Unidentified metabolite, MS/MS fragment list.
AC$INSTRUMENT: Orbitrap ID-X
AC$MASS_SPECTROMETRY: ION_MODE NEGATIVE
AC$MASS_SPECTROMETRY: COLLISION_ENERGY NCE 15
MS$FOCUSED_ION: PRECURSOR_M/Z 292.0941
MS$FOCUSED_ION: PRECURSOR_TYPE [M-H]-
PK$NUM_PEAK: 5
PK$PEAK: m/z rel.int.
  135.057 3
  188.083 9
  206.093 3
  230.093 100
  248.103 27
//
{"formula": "C13H15N3O5", "np_class": "Alkaloids; Anthranilic acid alkaloids; Anthranillic acid derivatives", "groups": "carboxylic acid; amide; benzene ring", "name": "3-[[1-(2-carbamoylanilino)-1-oxopropan-2-yl]amino]-3-oxopropanoic acid", "smiles": "c1ccc(NC(=O)C(C)NC(=O)CC(=O)O)c(C(N)=O)c1"}
